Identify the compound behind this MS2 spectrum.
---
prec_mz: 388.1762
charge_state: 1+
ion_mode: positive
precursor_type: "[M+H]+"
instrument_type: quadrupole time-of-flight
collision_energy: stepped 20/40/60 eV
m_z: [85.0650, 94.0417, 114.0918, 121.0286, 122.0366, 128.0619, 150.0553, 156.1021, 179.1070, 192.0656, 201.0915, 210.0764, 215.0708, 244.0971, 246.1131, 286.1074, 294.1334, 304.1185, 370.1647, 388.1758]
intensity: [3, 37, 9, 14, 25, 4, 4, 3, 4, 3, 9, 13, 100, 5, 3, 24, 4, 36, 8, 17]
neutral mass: 387.1682
precursor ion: C21H26NO6+
fragments: 304.1185 C16H18NO5+, 286.1074 C16H16NO4+, 215.0708 C13H11O3+, 122.0366 C7H6O2+, 94.0417 C6H6O+
formula: C21H25NO6
rdbe: 10
groups: carboxylic acid, amide, benzene ring, furan
smiles: Cc1oc(C(=O)N(CCC(=O)O)C2CCOCC2)cc1COc1ccccc1
